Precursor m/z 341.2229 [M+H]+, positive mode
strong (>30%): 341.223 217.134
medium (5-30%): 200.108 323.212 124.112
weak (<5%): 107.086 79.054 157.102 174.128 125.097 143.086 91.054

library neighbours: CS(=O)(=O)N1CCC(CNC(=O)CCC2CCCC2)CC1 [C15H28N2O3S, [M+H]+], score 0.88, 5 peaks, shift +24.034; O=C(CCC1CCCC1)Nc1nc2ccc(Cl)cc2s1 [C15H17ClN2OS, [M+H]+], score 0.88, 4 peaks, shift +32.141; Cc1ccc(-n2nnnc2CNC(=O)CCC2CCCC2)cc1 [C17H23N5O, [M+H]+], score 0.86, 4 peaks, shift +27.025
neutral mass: 340.2151
candidate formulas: C12H30FN6O2P (+1.3 ppm), C21H28N2O2 (+1.6 ppm), C14H33FN4S2 (+7.5 ppm), C18H29F5 (-9.8 ppm); 29 CHNOPSFCl formulas within 10 ppm
formula: C21H28N2O2
precursor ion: C21H29N2O2+
fragments: 323.212 C21H27N2O+, 217.134 C13H17N2O+, 200.108 C13H14NO+
smiles: C1CCC2(C1)OCCC2NC(=O)N1CC2CC(c3ccccc3)C2C1
instrument: Bruker timsTOF Pro 2
collision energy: 20 eV
ccs: 189.5
